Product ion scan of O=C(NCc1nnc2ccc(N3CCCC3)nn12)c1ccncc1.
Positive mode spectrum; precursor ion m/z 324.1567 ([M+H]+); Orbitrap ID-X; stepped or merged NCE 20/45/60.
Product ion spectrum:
m/z	relative abundance	Ion
324.1564	855	C16H18N7O+
202.1087	1000	C10H12N5+
190.1086	84	C9H12N5+
133.0756	70
123.0437	345
108.0804	21
106.0284	54	C6H4NO+
105.0443	31	C6H5N2+
95.0600	70	C5H7N2+
81.0331	46
79.0286	28
78.0334	61	C5H4N+
70.0648	144	C4H8N+
43.0177	22	C2H3O+
